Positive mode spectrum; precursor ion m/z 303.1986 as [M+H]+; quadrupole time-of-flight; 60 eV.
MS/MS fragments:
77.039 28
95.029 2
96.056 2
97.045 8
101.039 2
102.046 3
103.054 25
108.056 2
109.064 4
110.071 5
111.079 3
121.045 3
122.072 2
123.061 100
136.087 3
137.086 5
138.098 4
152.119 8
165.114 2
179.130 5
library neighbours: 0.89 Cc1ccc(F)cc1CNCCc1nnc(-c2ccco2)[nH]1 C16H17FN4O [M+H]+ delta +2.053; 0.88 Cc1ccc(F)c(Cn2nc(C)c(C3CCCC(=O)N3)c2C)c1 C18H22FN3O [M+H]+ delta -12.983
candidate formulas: C17H23FN4 (+2.1 ppm), C11H25F3N4O2 (-5.4 ppm), C12H26N6OS (+8.1 ppm); 10 CHNOPSFCl formulas within 10 ppm
formula: C17H23FN4
groups: tertiary amine; benzene ring; aryl fluoride
smiles: Cc1cc(CN2CCn3c(CC(C)C)nnc3C2)ccc1F
